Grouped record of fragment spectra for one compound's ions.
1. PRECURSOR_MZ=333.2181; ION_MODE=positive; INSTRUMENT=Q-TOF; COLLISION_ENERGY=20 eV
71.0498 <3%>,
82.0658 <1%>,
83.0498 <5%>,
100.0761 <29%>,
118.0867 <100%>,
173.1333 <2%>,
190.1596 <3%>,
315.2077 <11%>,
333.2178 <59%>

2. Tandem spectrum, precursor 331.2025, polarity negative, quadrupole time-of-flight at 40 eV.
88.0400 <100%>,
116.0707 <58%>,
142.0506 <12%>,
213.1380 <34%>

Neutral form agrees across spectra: 332.2108 from 333.2181 as [M+H]+; 332.2098 from 331.2025 as [M-H]-.
{"formula": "C19H28N2O3", "fragments": "from the [M+H]+ precursor, 315.2077 C19H27N2O2+, 190.1596 C13H20N+, 118.0867 C5H12NO2+, 100.0761 C5H10NO+, 83.0498 C5H7O+", "smiles": "O=C(NCC1(O)CCOC1)NCC1(Cc2ccccc2)CCCC1", "name": "1-[(1-benzylcyclopentyl)methyl]-3-[(3-hydroxyoxolan-3-yl)methyl]urea"}
